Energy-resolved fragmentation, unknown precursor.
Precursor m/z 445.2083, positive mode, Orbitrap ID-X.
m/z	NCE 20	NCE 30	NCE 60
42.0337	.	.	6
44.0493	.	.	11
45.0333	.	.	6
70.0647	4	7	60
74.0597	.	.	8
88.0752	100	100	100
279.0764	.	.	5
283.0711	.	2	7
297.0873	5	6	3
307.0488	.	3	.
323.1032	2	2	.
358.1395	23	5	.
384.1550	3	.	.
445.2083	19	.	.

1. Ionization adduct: [M+H]+
2. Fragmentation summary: 358.1395 C18H20N3O5+, 88.0752 C4H10NO+, 70.0647 C4H8N+, 44.0493 C2H6N+
3. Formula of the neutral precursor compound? C22H28N4O6
4. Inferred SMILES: O=C1c2c(O)ccc(O)c2C(=O)c2c(NCCNCCO)ccc(NCCNCCO)c21
5. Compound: mitoxantrone
